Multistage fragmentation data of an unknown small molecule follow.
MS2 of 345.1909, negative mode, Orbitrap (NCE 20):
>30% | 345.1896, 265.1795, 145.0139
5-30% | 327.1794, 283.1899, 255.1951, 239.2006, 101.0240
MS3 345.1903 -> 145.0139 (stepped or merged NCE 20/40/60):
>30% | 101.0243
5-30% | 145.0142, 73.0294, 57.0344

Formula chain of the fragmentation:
C17H29O7- -(C12H24O2)-> C5H5O5-
Q: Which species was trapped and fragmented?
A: [M-H]-
Q: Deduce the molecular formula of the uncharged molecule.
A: C17H30O7
Q: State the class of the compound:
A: Carboxylic acids and derivatives / Tricarboxylic acids and derivatives
Q: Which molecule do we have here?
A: (3S,4S)-3-hydroxytetradecane-1,3,4-tricarboxylic acid
Q: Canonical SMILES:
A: CCCCCCCCCCC(C(=O)O)C(O)(CCC(=O)O)C(=O)O
